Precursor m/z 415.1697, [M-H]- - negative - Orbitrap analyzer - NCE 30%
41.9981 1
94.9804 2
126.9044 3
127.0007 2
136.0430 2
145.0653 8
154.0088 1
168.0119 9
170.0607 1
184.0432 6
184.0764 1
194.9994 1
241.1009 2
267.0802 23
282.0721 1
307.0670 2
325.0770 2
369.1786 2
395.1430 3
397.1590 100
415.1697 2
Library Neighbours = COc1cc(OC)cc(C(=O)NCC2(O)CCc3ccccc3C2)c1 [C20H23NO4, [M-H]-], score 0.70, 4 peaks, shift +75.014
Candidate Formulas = C22H28N2O4S (0.0 ppm), C20H22F2N6O2 (-0.6 ppm), C14H32N4O6S2 (+1.6 ppm), C22H26ClFN4O (-2.3 ppm), C13H29ClN6O7 (-4.0 ppm); 71 CHNOPSFCl formulas within 5 ppm
Formula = C22H28N2O4S
Fragments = 397.1590 C22H25N2O3S-; 267.0802 C12H15N2O3S-; 168.0119 C7H6NO2S-
Smiles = CCN(CC)S(=O)(=O)c1ccc(CNC(=O)C2(O)CCc3ccccc3C2)cc1
